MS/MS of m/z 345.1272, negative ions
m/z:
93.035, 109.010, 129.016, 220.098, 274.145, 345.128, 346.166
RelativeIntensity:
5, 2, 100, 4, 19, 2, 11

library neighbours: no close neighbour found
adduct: [M+HCOO]-
candidate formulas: C14H18F2N2O3 (+1.5 ppm), C8H19F2N6O2P (+4.9 ppm), C12H15F3N6 (-6.8 ppm), C14H21ClF4 (+7.3 ppm), C22H17F (-8.1 ppm); 36 CHNOPSFCl formulas within 10 ppm
formula: C14H18F2N2O3
smiles: O=C(NCCOc1ccc(F)c(F)c1)NCC1CCOC1
instrument: Bruker timsTOF Pro 2
collision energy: stepped 20/40/60 eV
ccs: 182.6
